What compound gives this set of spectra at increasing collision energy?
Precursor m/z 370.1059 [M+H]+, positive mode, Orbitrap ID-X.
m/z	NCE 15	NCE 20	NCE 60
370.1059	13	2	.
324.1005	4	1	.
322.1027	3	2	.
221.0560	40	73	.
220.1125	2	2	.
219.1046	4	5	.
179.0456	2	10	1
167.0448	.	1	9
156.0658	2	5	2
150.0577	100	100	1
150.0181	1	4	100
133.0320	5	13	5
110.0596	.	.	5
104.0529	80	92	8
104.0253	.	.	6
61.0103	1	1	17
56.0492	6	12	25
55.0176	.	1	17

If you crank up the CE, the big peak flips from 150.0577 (C5H12NO2S+) to 150.0181 (C7H4NO3+).
Question: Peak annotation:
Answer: 221.0560 C10H9N2O4+; 179.0456 C8H7N2O3+; 150.0577 C5H12NO2S+; 150.0181 C7H4NO3+; 133.0320 C5H9O2S+; 104.0529 C4H10NS+; 61.0103 C2H5S+; 56.0492 C3H6N+
Question: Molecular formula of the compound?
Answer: C15H19N3O6S
Question: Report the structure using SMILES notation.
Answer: C(CNC(=O)c1ccc([N+](=O)[O-])cc1)C(=O)NC(CCSC)C(=O)O
